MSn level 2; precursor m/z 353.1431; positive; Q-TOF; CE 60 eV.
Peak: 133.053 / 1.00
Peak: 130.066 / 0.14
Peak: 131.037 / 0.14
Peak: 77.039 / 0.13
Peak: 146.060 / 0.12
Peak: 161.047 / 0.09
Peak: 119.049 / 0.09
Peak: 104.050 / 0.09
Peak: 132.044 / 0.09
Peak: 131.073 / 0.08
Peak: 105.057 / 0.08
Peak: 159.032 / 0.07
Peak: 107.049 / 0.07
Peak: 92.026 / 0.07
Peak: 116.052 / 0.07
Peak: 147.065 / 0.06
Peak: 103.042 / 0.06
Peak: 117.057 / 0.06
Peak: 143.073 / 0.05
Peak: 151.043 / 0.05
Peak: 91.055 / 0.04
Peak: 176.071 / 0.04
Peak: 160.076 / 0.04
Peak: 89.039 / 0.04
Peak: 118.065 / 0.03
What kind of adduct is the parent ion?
[M+H]+
What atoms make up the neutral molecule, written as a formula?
C16H18F2N4O3
For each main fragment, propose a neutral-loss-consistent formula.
116.052 C5H7FNO+; 107.049 C7H7O+; 77.039 C6H5+
Suggested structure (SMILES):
COc1cccc(-n2cc(C(=O)N3CCOCC3CC(F)F)nn2)c1
Name:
3-(2,2-difluoroethyl)-4-[1-(3-methoxyphenyl)-1H-1,2,3-triazole-4-carbonyl]morpholine
